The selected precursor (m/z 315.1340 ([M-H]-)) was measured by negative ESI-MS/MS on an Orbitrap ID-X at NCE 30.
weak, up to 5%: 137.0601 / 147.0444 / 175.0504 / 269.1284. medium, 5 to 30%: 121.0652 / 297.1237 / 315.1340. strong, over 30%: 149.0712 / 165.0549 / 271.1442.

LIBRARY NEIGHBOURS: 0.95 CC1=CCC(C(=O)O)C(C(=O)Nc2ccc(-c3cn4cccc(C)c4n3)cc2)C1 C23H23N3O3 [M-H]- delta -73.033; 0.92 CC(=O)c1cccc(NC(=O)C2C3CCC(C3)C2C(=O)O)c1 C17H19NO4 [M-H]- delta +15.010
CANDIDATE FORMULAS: C17H20N2O4 (-3.3 ppm), C15H19F3N2O2 (+4.5 ppm), C17H26ClFS (-4.7 ppm); 21 CHNOPSFCl formulas within 5 ppm
FORMULA: C17H20N2O4
FRAGMENTS: 271.1442 C16H19N2O2-; 165.0549 C9H9O3-; 149.0712 C8H9N2O-
SMILES: O=C(C)Nc1ccc(NC(=O)C2CC(C)=CCC2C(=O)O)cc1
